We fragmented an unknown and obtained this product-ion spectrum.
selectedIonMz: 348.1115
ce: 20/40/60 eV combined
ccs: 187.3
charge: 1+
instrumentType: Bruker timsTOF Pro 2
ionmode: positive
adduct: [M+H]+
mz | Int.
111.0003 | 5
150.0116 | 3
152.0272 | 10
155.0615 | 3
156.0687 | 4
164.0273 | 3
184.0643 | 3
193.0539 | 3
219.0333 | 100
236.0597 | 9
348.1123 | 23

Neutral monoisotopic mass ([M+H]+): 348.1115 - 1.0073 = 347.1042 Da
formula_candidates=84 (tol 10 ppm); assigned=C17H18ClN3O3; error=+1.6 ppm; rdbe=10
Identify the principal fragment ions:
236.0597 C11H11ClN3O+, loss of C6H8O2
219.0333 C11H8ClN2O+, loss of C6H11NO2
193.0539 C10H10ClN2+, loss of C7H9NO3
156.0687 C10H8N2+, loss of C7H11ClNO3
111.0003 C6H4Cl+, loss of C11H15N3O3
Taken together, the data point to 2-{[1-(3-chlorophenyl)-5-methyl-1H-pyrazol-4-yl]formamido}-2-cyclopropylpropanoic acid (C17H18ClN3O3; C(=O)(NC(C)(C(=O)O)C1CC1)c1cnn(-c2cccc(Cl)c2)c1C).
